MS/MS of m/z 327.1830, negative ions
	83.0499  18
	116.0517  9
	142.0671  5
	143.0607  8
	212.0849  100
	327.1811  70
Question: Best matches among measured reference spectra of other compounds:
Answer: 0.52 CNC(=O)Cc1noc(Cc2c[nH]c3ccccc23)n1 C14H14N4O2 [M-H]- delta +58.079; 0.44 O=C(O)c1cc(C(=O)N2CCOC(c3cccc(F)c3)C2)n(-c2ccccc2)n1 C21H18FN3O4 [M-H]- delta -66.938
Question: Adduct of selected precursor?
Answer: [M-H]-
Question: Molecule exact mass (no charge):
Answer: 328.1899
Question: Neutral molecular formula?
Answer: C18H24N4O2
Question: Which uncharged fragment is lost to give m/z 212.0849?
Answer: C6H13NO
Question: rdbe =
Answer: 9
Question: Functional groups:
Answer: alcohol, urea, benzene ring, piperidine, pyrazole
Question: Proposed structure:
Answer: c1ccc(-n2cccn2)cc1C(C)NC(=O)N1CCCC(CO)C1
Question: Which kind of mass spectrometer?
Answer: Bruker timsTOF Pro 2
Question: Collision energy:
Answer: 20/40/60 eV combined
Question: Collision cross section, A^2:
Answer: 181.0
